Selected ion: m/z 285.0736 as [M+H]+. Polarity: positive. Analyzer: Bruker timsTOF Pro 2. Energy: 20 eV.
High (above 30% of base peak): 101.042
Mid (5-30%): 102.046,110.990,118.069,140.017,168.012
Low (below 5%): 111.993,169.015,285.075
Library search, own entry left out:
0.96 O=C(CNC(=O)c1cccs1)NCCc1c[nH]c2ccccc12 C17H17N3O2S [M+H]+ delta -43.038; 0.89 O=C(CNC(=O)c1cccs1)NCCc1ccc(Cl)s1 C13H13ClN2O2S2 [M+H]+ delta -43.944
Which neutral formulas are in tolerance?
C9H17O8P (+0.8 ppm), C12H8N6O3 (+1.9 ppm), C12H16N2O2S2 (+3.5 ppm), C7H14FN4O5P (-8.0 ppm); 47 CHNOPSFCl formulas within 10 ppm
Elemental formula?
C12H16N2O2S2
Ion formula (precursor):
C12H17N2O2S2+
functional_groups:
amide, thioether, thiophene
Assigned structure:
O=C(CNC(=O)c1cccs1)NCC1CCCS1
